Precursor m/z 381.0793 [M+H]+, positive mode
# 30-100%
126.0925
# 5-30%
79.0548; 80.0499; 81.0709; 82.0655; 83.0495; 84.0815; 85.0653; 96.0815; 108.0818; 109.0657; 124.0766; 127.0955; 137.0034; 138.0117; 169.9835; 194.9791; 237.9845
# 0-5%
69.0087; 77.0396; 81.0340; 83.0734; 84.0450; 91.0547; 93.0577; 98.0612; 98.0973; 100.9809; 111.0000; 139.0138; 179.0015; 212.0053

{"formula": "C16H17ClN4O3S", "fragments": "237.9845 C9H5ClN3OS+; 126.0925 C7H12NO+; 109.0657 C7H9O+; 108.0818 C7H10N+; 83.0495 C5H7O+; 81.0709 C6H9+; 80.0499 C5H6N+; 79.0548 C6H7+", "diagnostic_ions": "84.0815 = tetrahydropyridinium (piperidine type)", "rdbe": "10", "smiles": "O=C(O)CC1CCCN(C(=O)Nc2nnc(-c3cccc(Cl)c3)s2)C1", "instrument": "Bruker timsTOF Pro 2", "collision_energy": "60 eV", "ccs": "187.7"}
